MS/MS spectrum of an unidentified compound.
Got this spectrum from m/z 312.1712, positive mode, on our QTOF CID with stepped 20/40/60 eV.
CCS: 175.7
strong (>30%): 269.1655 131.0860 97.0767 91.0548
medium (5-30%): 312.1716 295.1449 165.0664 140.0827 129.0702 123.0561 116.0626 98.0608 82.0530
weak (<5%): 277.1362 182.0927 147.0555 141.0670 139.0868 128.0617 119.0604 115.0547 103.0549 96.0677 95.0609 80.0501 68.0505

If [M+H]+ is correct, the neutral compound is 312.1712 - 1.0073 = 311.1639 Da.
We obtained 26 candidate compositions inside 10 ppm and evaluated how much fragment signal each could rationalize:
C9H23FN7O2P +1.4 ppm, 95%
C18H21N3O2 +1.8 ppm, 98%
C15H22FN3O3 -1.9 ppm, 81%
C8H19F2N9O2 +3.0 ppm, 80%
C15H25N3O2S -9.1 ppm, 77%
Consensus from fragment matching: C18H21N3O2 (+1.8 ppm error, RDBE 10).
Fragment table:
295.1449 C18H19N2O2+, loss of ammonia (H3N)
269.1655 C17H21N2O+, loss of isocyanic acid (CHNO)
140.0827 C6H10N3O+, loss of C12H12O
131.0860 C10H11+, loss of C8H11N3O2
123.0561 C6H7N2O+, loss of C12H15NO
97.0767 C5H9N2+, loss of C13H13NO2
91.0548 C7H7+, loss of C11H15N3O2; benzyl/tropylium
Compound: Cn1cc(NC(=O)CC2CCCc3ccccc32)cc1C(N)=O; Formula: C18H21N3O2
Closely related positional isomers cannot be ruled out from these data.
